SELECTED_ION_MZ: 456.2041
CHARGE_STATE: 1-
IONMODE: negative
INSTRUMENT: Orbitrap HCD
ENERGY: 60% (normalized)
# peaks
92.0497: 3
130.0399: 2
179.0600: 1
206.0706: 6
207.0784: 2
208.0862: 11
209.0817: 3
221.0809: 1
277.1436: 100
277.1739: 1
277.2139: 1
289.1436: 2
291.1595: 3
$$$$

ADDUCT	[M+HCOO]-
FORMULA	C25H25N5O
NAME	N-PHENYL-2-[7-PHENYL-4-(PIPERIDIN-1-YL)-5H-PYRROLO[3,2-D]PYRIMIDIN-5-YL]ACETAMIDE
SMILES	O=C(Cn1cc(-c2ccccc2)c2ncnc(N3CCCCC3)c21)Nc1ccccc1
